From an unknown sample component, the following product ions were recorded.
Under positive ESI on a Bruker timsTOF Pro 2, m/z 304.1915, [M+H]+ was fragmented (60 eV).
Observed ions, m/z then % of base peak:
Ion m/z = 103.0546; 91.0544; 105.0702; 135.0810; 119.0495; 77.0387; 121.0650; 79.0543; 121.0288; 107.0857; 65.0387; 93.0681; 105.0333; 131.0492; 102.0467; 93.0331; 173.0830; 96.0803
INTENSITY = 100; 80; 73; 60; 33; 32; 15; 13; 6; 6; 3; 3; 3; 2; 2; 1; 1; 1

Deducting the [M+H]+ adduct from the precursor gives 304.1915 - 1.0073 = 303.1842 Da.
10 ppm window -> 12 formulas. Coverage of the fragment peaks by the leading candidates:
C18H25NO3 +2.6 ppm, 98%
C16H22FN5 -5.6 ppm, 71%
C11H22FN7O2 +7.7 ppm, 66%
Most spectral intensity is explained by C18H25NO3; it sits at +2.6 ppm with RDBE 7.
Main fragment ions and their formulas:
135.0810 C9H11O+, loss of C9H15NO2
119.0495 C8H7O+, loss of C10H19NO2
105.0702 C8H9+, loss of C10H17NO3
103.0546 C8H7+, loss of C10H19NO3
91.0544 C7H7+, loss of C11H19NO3; benzyl/tropylium
Which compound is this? methyl 2-(2-methylphenyl)-2-{octahydro-2H-pyrano[3,2-c]pyridin-6-yl}acetate, C18H25NO3, SMILES COC(=O)C(c1ccccc1C)N1CCC2OCCCC2C1.
